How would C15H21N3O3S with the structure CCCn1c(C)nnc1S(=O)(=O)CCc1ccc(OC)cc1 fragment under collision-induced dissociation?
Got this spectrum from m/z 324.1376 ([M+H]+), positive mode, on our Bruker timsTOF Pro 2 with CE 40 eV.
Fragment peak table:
77.0393 5 C6H5+
79.0551 8 C6H7+
91.0549 2 C7H7+
97.0642 2
103.0552 11 C8H7+
105.0708 39 C8H9+
110.0719 2 C5H8N3+
120.0577 8
121.0654 8 C8H9O+
135.0813 100 C9H11O+
218.1299 4
